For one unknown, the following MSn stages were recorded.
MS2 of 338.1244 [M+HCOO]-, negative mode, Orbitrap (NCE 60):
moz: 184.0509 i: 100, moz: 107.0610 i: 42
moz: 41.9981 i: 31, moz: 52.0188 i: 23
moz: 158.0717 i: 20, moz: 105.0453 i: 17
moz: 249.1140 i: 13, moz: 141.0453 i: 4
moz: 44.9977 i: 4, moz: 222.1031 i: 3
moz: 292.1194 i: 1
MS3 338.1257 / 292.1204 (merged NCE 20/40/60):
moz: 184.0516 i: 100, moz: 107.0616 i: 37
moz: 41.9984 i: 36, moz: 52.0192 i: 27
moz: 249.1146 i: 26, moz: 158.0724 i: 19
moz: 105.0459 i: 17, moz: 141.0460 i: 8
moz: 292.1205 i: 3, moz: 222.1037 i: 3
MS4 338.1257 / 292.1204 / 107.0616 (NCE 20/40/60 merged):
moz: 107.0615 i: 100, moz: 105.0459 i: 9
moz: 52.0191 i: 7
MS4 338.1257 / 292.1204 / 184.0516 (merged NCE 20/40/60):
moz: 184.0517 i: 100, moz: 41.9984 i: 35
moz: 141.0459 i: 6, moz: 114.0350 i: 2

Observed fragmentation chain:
C17H16N5O3-, minus CH2O2 gives C16H14N5O-, minus C10H7N3O gives C6H7N2-
C17H16N5O3-, minus CH2O2 gives C16H14N5O-, minus C6H8N2 gives C10H6N3O-
What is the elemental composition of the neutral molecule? C16H15N5O
Connectivity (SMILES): O=C(Nc1cccc(-c2ccn[nH]2)c1)c1n[nH]c2c1CCC2
